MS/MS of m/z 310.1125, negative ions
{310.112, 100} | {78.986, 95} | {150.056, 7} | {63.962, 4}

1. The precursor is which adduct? [M-H]-
2. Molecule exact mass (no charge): 311.1191
3. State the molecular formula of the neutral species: C15H21NO4S
4. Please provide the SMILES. COc1cccc(C(=O)NC2CCCCC2S(C)(=O)=O)c1
5. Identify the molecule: N-[(1R,2R)-2-methanesulfonylcyclohexyl]-3-methoxybenzamide
6. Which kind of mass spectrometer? Bruker timsTOF Pro 2
7. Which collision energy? 20 eV
8. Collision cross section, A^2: 178.1
